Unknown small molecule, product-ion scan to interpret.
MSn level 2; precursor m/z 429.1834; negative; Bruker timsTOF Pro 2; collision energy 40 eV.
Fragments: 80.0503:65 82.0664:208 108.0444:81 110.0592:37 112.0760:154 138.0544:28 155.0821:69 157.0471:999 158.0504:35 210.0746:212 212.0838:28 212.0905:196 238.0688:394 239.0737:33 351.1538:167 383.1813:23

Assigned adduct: [M+HCOO]-. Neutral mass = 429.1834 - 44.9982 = 384.1852 Da.
My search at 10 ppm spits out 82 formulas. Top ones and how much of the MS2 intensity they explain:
C22H25FN2O3 +0.7 ppm, 100%
C15H25FN8OS -1.1 ppm, 99%
C18H24N8S +1.9 ppm, 100%
C19H26F2N2O4 -2.3 ppm, 100%
C14H24N8O5 -4.6 ppm, 99%
Both C19H26F2N2O4 and C18H24N8S account for the product ions equally. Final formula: C19H26F2N2O4 (-2.3 ppm, RDBE 7).
Major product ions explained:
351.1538 C18H21F2N2O3-, loss of C2H6O3
238.0688 C12H10F2NO2-, loss of C8H17NO4
212.0905 C11H12F2NO-, loss of C9H15NO5
210.0746 C11H10F2NO-, loss of C9H17NO5
157.0471 C8H7F2O-, loss of C12H20N2O5
112.0760 C6H10NO-, loss of C14H17F2NO5
82.0664 C5H8N-, loss of C15H19F2NO6
The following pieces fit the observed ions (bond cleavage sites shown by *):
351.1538 *C1(CNC(=O)NC2CCCc3cc(OC(F)F)ccc32)CCOCC1
238.0688 *C(=O)NC1CCCc2cc(OC(F)F)ccc21
212.0905 *NC1CCCc2cc(OC(F)F)ccc21
210.0746 *NC1CCCc2cc(OC(F)F)ccc21
Hence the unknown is COC1(CNC(=O)NC2CCCc3cc(OC(F)F)ccc32)CCOCC1, corresponding to C19H26F2N2O4.
